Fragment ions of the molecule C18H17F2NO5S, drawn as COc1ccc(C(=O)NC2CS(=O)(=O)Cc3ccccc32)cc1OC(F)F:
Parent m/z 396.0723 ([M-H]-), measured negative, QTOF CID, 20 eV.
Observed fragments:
m/z	int	ion
179.017	0.144	C9H7O2S-
216.049	0.101
282.115	0.043	C17H16NO3-
287.078	0.092
302.101	0.193	C17H14F2NO2-
332.111	0.987	C18H16F2NO3-
348.051	0.027	C17H12F2NO3S-
396.073	1.000	C18H16F2NO5S-
CCS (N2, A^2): 192.7
